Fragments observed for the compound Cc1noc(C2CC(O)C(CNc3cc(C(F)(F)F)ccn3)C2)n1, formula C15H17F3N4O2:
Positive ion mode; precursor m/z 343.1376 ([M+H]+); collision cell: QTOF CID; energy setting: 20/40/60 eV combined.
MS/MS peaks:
79.055 (28, C6H7+), 107.050 (24), 146.022 (37, C6H3F3N+), 163.048 (25, C6H6F3N2+), 163.087 (28, C9H11N2O+), 175.048 (84, C7H6F3N2+), 325.127 (44, C15H16F3N4O+), 343.138 (100, C15H18F3N4O2+)
